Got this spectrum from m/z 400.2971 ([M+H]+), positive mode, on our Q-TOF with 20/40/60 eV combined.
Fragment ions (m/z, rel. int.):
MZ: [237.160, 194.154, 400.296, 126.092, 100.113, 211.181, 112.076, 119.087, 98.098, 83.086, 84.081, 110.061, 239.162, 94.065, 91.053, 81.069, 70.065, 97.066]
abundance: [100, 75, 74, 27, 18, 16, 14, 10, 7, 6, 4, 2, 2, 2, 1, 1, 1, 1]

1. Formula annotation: C24H37N3O2
2. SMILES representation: CC(C)c1ccc(CCNC(=O)N2CCC(C(=O)N3CCCCCC3)CC2)cc1
3. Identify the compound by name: 4-(azepane-1-carbonyl)-N-{2-[4-(propan-2-yl)phenyl]ethyl}piperidine-1-carboxamide
